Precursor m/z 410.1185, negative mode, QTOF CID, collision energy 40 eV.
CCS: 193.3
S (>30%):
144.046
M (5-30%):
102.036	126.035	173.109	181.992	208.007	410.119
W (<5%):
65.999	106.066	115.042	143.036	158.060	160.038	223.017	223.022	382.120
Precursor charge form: [M-H]-
What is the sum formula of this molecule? C21H21N3O4S
Canonical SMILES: Cc1ccc(N2CCCC(NS(=O)(=O)c3ccccc3-c3ccno3)C2=O)cc1
